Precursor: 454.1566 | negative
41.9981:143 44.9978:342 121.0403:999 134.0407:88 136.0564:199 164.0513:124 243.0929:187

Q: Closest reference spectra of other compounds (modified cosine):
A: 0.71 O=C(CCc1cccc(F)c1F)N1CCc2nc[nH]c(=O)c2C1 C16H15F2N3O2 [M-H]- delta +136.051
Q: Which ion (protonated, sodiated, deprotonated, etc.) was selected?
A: [M+HCOO]-
Q: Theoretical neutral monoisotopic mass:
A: 409.1602
Q: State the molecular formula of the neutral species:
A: C23H21F2N3O2
Q: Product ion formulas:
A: 164.0513 C9H7FNO-, 136.0564 C8H7FN-, 134.0407 C8H5FN-, 121.0403 C6H5N2O-, 41.9981 CNO-
Q: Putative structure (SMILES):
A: Cc1cc(CNC(=O)c2cncc(C(=O)NCc3ccc(F)c(C)c3)c2)ccc1F
Q: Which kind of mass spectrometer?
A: Orbitrap ID-X
Q: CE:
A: NCE 60%
